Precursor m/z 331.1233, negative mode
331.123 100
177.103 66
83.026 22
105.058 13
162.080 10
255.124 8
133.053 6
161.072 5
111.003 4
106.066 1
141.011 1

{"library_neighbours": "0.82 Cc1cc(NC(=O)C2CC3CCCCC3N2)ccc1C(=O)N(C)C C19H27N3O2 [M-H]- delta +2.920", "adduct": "[M-H]-", "neutral_mass": "332.1307", "formula": "C16H20N4O2S", "groups": "amide, aniline nitrogen, benzene ring, thiazole", "smiles": "CC(=O)Nc1nc(CNc2ccc(C(=O)N(C)C)c(C)c2)cs1", "instrument": "Bruker timsTOF Pro 2", "collision_energy": "20/40/60 eV combined", "ccs": "191.8"}
